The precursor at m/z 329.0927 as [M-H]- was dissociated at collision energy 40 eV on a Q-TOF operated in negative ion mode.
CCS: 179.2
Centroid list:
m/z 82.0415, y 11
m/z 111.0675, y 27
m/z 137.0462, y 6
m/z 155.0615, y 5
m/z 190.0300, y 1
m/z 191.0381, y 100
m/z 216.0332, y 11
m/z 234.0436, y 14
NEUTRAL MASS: 330.0996
PRECURSOR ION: C15H14ClN6O-
FRAGMENTS: 234.0436 C11H9ClN3O-, 191.0381 C10H8ClN2-, 111.0675 C4H7N4-
FORMULA: C15H15ClN6O
GROUPS: amide, benzene ring, imidazole, aryl chloride
SMILES: O=C(NCCc1nnc[nH]1)c1nc(-c2cccc(Cl)c2)[nH]c1C
